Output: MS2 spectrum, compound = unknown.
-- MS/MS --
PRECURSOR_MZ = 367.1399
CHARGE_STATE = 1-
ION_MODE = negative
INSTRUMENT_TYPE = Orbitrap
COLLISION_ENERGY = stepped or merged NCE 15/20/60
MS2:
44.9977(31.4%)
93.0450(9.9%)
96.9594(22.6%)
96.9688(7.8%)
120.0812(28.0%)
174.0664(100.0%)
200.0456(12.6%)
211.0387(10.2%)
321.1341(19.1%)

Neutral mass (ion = [M+HCOO]-): 367.1399 - 44.9982 = 322.1417 Da.
A 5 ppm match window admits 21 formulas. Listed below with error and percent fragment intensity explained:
C11H15FN10O +0.8 ppm, 80%
C13H19ClN8 -1.3 ppm, 75%
C18H18N4O2 -4.0 ppm, 83%
Chosen: C18H18N4O2. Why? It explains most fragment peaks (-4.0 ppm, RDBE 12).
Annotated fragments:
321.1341 C18H17N4O2-, loss of formic acid from the adduct (CH2O2)
200.0456 C10H6N3O2-, loss of C9H13NO2
174.0664 C9H8N3O-, loss of C10H11NO3
120.0812 C8H10N-, loss of C11H9N3O4
Explained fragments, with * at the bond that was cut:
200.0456 *C(=O)Nc1c(C)nc2ccccn2c1=O
174.0664 *Nc1c(C)nc2ccccn2c1=O
120.0812 *Nc1cccc(C)c1C
Pretty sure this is Cc1cccc(NC(=O)Nc2c(C)nc3ccccn3c2=O)c1C - formula checks out as C18H18N4O2.
